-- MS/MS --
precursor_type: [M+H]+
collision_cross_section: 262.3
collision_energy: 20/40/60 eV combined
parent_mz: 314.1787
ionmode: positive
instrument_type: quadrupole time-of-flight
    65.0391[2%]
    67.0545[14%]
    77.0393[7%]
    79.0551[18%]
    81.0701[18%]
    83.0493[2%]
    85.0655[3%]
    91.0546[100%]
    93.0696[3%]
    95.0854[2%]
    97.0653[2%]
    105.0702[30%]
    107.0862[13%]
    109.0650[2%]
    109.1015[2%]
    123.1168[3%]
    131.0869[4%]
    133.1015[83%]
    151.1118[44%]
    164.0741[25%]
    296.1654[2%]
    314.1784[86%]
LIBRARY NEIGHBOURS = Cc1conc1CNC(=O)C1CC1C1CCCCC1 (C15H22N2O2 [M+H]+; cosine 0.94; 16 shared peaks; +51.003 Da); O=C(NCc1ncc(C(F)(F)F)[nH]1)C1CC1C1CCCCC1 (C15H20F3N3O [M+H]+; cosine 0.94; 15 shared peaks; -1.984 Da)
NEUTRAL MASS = 313.1712
CANDIDATE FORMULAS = C16H27NO3S (+0.8 ppm), C16H25ClFN3 (-2.2 ppm), C13H25F2NO5 (+4.3 ppm), C15H30Cl2FN (-8.0 ppm); 23 CHNOPSFCl formulas within 10 ppm
FORMULA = C16H27NO3S
FRAGMENTS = 164.0741 C6H14NO2S+, 151.1118 C10H15O+, 133.1015 C10H13+, 105.0702 C8H9+, 91.0546 C7H7+, 81.0701 C6H9+, 79.0551 C6H7+, 67.0545 C5H7+
RDBE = 4
NAME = 2-cyclohexyl-N-[(1,1-dioxo-1lambda6-thian-2-yl)methyl]cyclopropane-1-carboxamide
SMILES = O=C(NCC1CCCCS1(=O)=O)C1CC1C1CCCCC1
